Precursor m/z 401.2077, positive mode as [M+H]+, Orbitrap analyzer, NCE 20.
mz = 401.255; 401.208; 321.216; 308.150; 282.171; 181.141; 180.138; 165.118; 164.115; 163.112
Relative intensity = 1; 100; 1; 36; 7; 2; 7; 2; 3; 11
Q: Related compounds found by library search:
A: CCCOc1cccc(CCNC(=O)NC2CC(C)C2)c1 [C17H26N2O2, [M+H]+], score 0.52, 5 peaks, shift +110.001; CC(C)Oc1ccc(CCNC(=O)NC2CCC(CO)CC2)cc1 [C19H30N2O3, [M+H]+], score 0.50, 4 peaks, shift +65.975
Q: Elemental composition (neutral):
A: C23H24N6O
Q: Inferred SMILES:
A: n1c(-c2cccnc2)nc2c(c1NC1CCN(C(=O)Nc3ccccc3)C1)CCC2
